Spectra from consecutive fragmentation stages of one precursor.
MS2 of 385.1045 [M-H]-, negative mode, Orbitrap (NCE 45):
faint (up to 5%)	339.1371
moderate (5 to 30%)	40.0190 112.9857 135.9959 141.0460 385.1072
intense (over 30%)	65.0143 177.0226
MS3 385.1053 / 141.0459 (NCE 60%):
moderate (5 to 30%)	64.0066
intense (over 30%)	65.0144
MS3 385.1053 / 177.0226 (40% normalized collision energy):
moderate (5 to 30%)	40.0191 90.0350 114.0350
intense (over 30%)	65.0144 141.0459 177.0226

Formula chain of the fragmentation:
C17H17ClF3N4O-, minus C8H12ClF3N2O gives C9H5N2-
C17H17ClF3N4O-, minus C8H11F3N2O gives C9H6ClN2-
1. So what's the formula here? C17H18ClF3N4O
2. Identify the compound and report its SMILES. O=C(NCC1CCN(CC(F)(F)F)C1)c1cc(-c2ccccc2Cl)n[nH]1
